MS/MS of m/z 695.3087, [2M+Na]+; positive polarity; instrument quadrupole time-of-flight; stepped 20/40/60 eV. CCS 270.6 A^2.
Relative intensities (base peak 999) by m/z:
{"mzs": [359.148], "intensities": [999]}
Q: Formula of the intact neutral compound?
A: C19H20N4O2
Q: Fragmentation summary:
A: 359.148 C19H20N4NaO2+
